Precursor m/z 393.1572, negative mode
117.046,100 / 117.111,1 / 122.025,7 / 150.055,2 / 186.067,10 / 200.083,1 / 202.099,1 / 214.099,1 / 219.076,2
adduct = [M-H]-
neutral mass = 394.1641
candidate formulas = C14H22N10O2S (-0.8 ppm), C21H22N4O4 (+0.9 ppm), C14H27N4O7P (+7.0 ppm), C18H32ClFN2S2 (-8.8 ppm), C13H29F3N4O2S2 (-10.0 ppm); 118 CHNOPSFCl formulas within 10 ppm
formula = C21H22N4O4
fragments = 186.067 C10H8N3O-; 122.025 C6H4NO2-; 117.046 C7H5N2-
groups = amide, tertiary amine, nitrile, benzene ring
smiles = CCN(CC(=O)Nc1cccc(C#N)c1)CC(=O)Nc1ccc2c(c1)OCCO2
instrument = Bruker timsTOF Pro 2
collision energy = 40 eV
ccs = 200.9
